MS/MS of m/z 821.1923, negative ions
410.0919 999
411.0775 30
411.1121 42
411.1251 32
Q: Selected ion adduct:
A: [2M-H]-
Q: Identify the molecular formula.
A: C19H17N5O4S
Q: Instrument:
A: Bruker timsTOF Pro 2
Q: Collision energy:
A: 40 eV
Q: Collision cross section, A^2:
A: 262.3
